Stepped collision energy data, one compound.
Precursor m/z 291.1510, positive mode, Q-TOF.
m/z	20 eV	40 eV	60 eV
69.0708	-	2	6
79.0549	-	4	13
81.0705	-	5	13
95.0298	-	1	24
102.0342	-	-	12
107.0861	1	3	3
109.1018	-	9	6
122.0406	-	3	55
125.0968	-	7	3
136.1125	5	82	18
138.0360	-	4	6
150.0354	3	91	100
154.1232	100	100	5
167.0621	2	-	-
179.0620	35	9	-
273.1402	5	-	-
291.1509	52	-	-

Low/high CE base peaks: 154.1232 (C9H16NO+) / 150.0354 (C8H5FNO+).
ADDUCT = [M+H]+
FRAGMENTS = 179.0620 C9H8FN2O+, 154.1232 C9H16NO+, 150.0354 C8H5FNO+, 136.1125 C9H14N+, 122.0406 C7H5FN+, 102.0342 C7H4N+, 81.0705 C6H9+
FORMULA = C16H19FN2O2
SMILES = OC1CCN(Cc2nc3cc(F)ccc3o2)C12CCCC2
